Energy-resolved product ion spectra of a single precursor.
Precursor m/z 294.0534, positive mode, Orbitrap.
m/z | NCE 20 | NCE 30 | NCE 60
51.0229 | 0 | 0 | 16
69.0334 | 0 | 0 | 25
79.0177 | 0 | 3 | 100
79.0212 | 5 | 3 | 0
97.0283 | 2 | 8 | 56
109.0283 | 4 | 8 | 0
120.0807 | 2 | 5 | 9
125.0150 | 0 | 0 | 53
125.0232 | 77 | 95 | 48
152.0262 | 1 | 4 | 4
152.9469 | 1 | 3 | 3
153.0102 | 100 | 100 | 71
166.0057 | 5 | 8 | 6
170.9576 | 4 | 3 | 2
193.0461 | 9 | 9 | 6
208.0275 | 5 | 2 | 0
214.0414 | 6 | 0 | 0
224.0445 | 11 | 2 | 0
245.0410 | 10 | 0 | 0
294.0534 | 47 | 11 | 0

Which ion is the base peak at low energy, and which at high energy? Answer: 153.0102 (C8H6ClO+) and 79.0177 (C5H3O+), respectively.
Which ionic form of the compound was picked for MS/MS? [M+H]+. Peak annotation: 153.0102 C8H6ClO+; 125.0232 C6H5O3+; 125.0150 C7H6Cl+; 97.0283 C5H5O2+; 79.0177 C5H3O+; 69.0334 C4H5O+; 51.0229 C4H3+. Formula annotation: C14H12ClNO4. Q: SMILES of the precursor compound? Cc1cc(Cl)ccc1C(=O)NCc1ccc(C(=O)O)o1.
